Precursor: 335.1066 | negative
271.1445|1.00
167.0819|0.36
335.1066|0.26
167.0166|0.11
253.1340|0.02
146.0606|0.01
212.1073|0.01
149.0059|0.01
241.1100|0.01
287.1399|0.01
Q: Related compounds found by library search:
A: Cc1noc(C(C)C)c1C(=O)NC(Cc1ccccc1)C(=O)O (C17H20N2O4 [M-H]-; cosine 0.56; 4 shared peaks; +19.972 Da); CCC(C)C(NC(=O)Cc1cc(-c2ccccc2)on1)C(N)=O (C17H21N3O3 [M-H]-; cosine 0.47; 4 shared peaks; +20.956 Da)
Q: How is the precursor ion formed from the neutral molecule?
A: [M-H]-
Q: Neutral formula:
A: C16H20N2O4S
Q: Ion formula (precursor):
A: C16H19N2O4S-
Q: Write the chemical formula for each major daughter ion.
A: 271.1445 C16H19N2O2-, 167.0819 C8H11N2O2-, 167.0166 C8H7O2S-
Q: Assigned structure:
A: CNC(=O)C1(NC(=O)C2Cc3ccccc3S2(=O)=O)CCCC1
Q: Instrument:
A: Orbitrap ID-X
Q: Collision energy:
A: NCE 20
